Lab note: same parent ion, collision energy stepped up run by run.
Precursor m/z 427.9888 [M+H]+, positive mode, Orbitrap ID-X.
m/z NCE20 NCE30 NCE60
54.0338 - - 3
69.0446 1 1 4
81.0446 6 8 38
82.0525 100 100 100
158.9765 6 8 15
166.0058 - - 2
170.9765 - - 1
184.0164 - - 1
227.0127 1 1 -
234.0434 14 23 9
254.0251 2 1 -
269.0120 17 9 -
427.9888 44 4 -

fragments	269.0120 C11H9Cl2N3O+; 234.0434 C11H9ClN3O+; 158.9765 C7H5Cl2+; 82.0525 C4H6N2+; 81.0446 C4H5N2+
formula	C18H13Cl4N3O
class	Benzenoids > Benzene and substituted derivatives > Halobenzenes
smiles	c1cc(C(Cn2ccnc2)=NOCc2ccc(Cl)cc2Cl)c(Cl)cc1Cl
name	oxiconazole
